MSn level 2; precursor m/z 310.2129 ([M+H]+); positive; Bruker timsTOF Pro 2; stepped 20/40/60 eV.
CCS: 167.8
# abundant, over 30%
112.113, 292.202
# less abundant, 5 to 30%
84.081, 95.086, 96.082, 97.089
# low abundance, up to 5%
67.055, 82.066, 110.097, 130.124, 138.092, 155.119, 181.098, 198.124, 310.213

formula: C16H27N3O3
smiles: N(CCCc1c(C)noc1C)C(=O)N1CCCC1C(C)(C)O
name: N-[3-(3,5-dimethyl-1,2-oxazol-4-yl)propyl]-2-(2-hydroxypropan-2-yl)pyrrolidine-1-carboxamide
